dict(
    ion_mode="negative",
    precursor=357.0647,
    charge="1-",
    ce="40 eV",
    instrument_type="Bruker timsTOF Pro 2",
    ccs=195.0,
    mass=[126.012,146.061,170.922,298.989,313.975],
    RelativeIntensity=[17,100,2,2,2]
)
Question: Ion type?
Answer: [M-H]-
Question: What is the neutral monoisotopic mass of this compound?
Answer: 358.0720
Question: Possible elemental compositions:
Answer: C18H15ClN2O4 (-0.2 ppm), C10H19ClF4N2O3S (-5.9 ppm), C8H14Cl2F2N10 (-7.9 ppm); 139 CHNOPSFCl formulas within 10 ppm
Question: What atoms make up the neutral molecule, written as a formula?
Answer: C18H15ClN2O4
Question: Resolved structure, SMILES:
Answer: O=C(O)c1cccc(C(=O)NC2CCN(c3cccc(Cl)c3)C2=O)c1
